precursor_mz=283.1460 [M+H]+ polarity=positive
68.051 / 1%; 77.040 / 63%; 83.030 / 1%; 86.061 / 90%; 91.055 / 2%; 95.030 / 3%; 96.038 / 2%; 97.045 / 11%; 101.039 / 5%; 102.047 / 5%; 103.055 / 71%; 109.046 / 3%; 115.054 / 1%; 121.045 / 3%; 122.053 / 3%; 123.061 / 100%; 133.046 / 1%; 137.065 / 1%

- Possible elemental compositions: C14H19FN2O3 (+2.7 ppm), C12H24FO4P (-3.2 ppm), C12H21F3N2S (+3.4 ppm), C13H24ClFO3 (-3.8 ppm), C14H22ClF3 (+8.9 ppm); 24 CHNOPSFCl formulas within 10 ppm
- Neutral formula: C14H19FN2O3
- Molecular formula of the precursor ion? C14H20FN2O3+
- Identify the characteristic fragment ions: 109.046 = fluorobenzyl
- Propose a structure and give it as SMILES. COCc1cc(CNC(=O)C2COCCN2)ccc1F
- Name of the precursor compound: N-{[4-fluoro-3-(methoxymethyl)phenyl]methyl}morpholine-3-carboxamide
- Which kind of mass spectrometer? Bruker timsTOF Pro 2
- CE: 60 eV
- Collision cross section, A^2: 159.0
